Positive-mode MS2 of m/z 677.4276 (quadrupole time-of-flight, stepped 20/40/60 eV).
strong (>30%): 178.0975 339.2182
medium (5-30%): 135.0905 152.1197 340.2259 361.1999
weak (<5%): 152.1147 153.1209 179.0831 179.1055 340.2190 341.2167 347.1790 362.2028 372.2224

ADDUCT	[2M+H]+
FORMULA	C20H26N4O
FRAGMENTS	339.2182 C20H27N4O+; 178.0975 C9H12N3O+; 152.1197 C8H14N3+; 135.0905 C8H11N2+
GROUPS	urea; benzene ring; piperidine; pyrazole
SMILES	CC1(CNC(=O)N2CCC(c3ccn[nH]3)CC2)Cc2ccccc2C1
